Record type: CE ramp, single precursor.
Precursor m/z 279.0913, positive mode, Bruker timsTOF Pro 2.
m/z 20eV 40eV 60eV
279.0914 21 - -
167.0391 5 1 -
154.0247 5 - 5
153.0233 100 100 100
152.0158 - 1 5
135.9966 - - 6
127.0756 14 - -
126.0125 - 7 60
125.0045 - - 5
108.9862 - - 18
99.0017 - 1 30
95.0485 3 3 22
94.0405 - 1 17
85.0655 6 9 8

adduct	[M+H]+
formula	C12H14N4O2S
smiles	COC(=O)CC1(CSc2nc3ncncc3[nH]2)CC1
name	methyl 2-{1-[(7H-purin-8-ylsulfanyl)methyl]cyclopropyl}acetate
